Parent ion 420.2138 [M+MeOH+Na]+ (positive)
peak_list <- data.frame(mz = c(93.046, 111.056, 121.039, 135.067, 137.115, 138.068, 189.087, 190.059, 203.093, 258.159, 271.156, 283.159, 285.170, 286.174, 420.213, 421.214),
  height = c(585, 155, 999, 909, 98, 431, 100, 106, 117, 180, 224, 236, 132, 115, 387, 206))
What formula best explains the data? C19H23N7O. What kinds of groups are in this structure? nitrile; urea; pyridine; piperazine; pyrazole. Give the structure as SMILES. CC(C1CC1)n1cc(NC(=O)N2CCN(c3ccc(C#N)cn3)CC2)cn1. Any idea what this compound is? 4-(5-cyanopyridin-2-yl)-N-[1-(1-cyclopropylethyl)-1H-pyrazol-4-yl]piperazine-1-carboxamide. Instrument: Bruker timsTOF Pro 2. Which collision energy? 40 eV. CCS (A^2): 201.3.
